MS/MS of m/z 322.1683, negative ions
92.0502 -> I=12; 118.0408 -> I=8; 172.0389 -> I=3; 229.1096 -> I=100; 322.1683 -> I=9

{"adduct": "[M-H]-", "neutral_mass": "323.1746", "formula": "C18H21N5O", "fragments": "229.1096 C12H13N4O-, 118.0408 C6H4N3-, 92.0502 C6H6N-", "rdbe": "11", "smiles": "CC(C)CC(NC(=O)Nc1ccccc1)c1nnc2ccccn12", "instrument": "Orbitrap ID-X", "collision_energy": "15% (normalized)"}
